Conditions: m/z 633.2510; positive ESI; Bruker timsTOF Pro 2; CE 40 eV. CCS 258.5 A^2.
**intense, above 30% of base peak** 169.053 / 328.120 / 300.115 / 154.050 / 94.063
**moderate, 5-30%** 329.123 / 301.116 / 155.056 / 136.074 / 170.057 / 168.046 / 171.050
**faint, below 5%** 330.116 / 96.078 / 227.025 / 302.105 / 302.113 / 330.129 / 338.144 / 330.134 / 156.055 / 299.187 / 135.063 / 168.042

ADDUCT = [2M+Na]+
FORMULA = C14H19N5OS
FRAGMENTS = 168.046 C6H11NNaOS+; 136.074 C6H11NNaO+; 94.063 C4H9NNa+
SMILES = CCC(C)NC(=O)CSc1nnnn1-c1ccc(C)cc1
